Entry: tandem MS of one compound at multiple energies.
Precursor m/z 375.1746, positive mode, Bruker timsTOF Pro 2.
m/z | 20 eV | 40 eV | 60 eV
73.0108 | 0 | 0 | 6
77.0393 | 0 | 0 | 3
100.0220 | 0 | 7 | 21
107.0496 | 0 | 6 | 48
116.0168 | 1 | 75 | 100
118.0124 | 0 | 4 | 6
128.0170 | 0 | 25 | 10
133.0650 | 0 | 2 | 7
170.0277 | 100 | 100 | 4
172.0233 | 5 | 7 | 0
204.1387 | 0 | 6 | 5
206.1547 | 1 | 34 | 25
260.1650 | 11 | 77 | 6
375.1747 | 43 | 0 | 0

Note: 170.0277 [C7H8NO2S+] is the top peak at low CE, replaced by 116.0168 [C4H6NOS+] once the energy is high.
ADDUCT: [M+H]+
FRAGMENTS: 260.1650 C16H22NO2+, 206.1547 C13H20NO+, 170.0277 C7H8NO2S+, 128.0170 C5H6NOS+, 116.0168 C4H6NOS+, 107.0496 C7H7O+, 100.0220 C4H6NS+
FORMULA: C20H26N2O3S
SMILES: Cc1csc(=O)n1CCC(=O)N1CCC(CCc2ccc(O)cc2)CC1
